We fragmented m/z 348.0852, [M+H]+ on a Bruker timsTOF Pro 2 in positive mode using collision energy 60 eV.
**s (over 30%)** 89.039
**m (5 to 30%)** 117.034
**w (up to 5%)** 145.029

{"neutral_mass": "347.0769", "candidate_formulas": "C13H16ClF2N5S (-1.1 ppm), C14H18ClNO7 (+2.1 ppm), C18H12F3NO3 (+2.9 ppm), C9H15F6NO6 (-7.0 ppm), C8H16F3N7OS2 (-8.8 ppm); 97 CHNOPSFCl formulas within 10 ppm", "formula": "C18H12F3NO3", "smiles": "c1c(C(=O)N(CC(F)(F)F)c2ccccc2)oc(=O)c2ccccc12"}
